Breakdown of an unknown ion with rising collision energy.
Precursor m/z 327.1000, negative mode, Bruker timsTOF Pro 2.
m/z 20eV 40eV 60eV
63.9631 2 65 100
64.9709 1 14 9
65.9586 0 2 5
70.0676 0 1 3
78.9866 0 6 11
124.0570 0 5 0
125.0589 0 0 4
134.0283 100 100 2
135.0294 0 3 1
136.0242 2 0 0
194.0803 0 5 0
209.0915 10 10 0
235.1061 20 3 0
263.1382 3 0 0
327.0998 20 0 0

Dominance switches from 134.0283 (C4H8NO2S-) to 63.9631 (O2S-) across the collision energy range.
{"adduct": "[M-H]-", "fragments": "235.1061 C10H14F3N2O-, 209.0915 C8H12F3N2O-, 134.0283 C4H8NO2S-, 78.9866 CH3O2S-, 64.9709 HO2S-, 63.9631 O2S-", "formula": "C12H19F3N2O3S", "smiles": "O=C(NC1CCCC(C(F)(F)F)C1)N1CCS(=O)(=O)CC1", "name": "1,1-dioxo-N-[3-(trifluoromethyl)cyclohexyl]-1lambda6-thiomorpholine-4-carboxamide"}
